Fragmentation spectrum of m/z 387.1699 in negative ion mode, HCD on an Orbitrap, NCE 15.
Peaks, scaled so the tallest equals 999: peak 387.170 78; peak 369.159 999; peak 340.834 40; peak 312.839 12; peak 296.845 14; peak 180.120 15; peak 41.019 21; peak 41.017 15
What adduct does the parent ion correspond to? [M-H]-. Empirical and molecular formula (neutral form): C17H24BF3N2O4. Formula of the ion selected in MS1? C17H23BF3N2O4-. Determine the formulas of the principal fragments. 369.159 C17H21BF3N2O3-. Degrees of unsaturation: 6. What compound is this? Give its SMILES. CC(C)CC(NC(=O)C(C)(C)NC(=O)c1ccccc1C(F)(F)F)B(O)O.
